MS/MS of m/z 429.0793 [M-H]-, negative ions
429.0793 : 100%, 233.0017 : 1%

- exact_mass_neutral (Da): 430.0866
- Candidate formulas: C20H19ClN4O3S (-0.1 ppm), C12H20ClF5N4O3S (+0.2 ppm), C12H16FN10O3PS (+3.9 ppm), C22H19FO6S (-4.8 ppm); 160 CHNOPSFCl formulas within 5 ppm
- Which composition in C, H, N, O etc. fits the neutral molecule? C20H19ClN4O3S
- Any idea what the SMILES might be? O=C(Nc1nc(CC(=O)N2CCN(c3cccc(Cl)c3)CC2)cs1)c1ccco1
- Which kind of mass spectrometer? Orbitrap ID-X
- Energy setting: NCE 20
